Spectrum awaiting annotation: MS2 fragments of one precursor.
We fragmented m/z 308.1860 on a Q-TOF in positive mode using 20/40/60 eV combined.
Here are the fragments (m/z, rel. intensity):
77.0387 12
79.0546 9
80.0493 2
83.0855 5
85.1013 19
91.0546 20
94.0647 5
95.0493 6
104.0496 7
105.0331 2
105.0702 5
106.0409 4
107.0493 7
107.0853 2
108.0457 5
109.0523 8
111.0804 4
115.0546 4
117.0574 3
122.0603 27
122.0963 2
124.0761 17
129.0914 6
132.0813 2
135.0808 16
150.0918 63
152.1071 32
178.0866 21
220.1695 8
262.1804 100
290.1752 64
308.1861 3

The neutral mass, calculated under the [M+H]+ assumption, is 308.1860 - 1.0073 = 307.1787 Da.
At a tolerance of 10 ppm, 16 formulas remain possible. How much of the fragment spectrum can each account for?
C17H25NO4 +1.2 ppm, 98%
C10H22FN7O3 +6.2 ppm, 62%
C15H22FN5O -6.9 ppm, 80%
C13H21N7O2 +9.9 ppm, 64%
Selected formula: C17H25NO4 (error +1.2 ppm, RDBE 6).
Consistent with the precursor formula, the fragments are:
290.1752 C17H24NO3+, loss of water (H2O)
262.1804 C16H24NO2+, loss of formic acid (or H2O + CO) (CH2O2)
178.0866 C10H12NO2+, loss of C7H14O2
152.1071 C9H14NO+, loss of C8H12O3
150.0918 C9H12NO+, loss of C8H14O3
122.0603 C7H8NO+, loss of C10H18O3
91.0546 C7H7+, loss of C10H19NO4
Spectrum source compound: CCOc1cc(NC(=O)CC(CC)(CC)C(=O)O)ccc1C, C17H25NO4.
